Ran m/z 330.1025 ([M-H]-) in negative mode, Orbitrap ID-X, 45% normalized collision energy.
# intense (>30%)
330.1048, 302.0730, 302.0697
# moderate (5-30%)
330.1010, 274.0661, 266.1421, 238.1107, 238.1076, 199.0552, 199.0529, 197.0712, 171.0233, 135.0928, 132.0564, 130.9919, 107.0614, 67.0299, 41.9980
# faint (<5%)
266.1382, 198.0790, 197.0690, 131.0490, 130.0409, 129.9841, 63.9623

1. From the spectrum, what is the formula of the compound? C15H17N5O2S
2. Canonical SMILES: c1(S(=O)(=O)Nc2cccc3cn[nH]c23)ccnn1CC1CCC1
